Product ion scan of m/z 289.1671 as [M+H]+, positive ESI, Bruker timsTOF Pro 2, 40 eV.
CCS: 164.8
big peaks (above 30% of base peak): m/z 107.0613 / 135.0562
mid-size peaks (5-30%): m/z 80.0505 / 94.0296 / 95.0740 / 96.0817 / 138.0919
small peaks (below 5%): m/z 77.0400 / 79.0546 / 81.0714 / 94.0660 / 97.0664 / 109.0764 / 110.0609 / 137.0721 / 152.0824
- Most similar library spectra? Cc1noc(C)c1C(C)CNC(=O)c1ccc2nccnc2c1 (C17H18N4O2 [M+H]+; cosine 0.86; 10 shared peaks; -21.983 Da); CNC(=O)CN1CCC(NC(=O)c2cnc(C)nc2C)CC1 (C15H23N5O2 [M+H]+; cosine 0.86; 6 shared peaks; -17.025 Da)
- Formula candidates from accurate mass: C7H22ClFN8O (+3.2 ppm), C15H20N4O2 (+4.2 ppm), C12H21F5N2 (-9.3 ppm); 18 CHNOPSFCl formulas within 10 ppm
- Formula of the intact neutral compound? C15H20N4O2
- Exercise: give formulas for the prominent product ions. 138.0919 C8H12NO+, 135.0562 C7H7N2O+, 107.0613 C6H7N2+, 96.0817 C6H10N+, 95.0740 C6H9N+, 94.0296 C5H4NO+, 80.0505 C5H6N+
- SMILES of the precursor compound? Cc1ncc(C(=O)NC(C)Cc2c(C)noc2C)c(C)n1
- What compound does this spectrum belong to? N-[1-(3,5-dimethyl-1,2-oxazol-4-yl)propan-2-yl]-2,4-dimethylpyrimidine-5-carboxamide
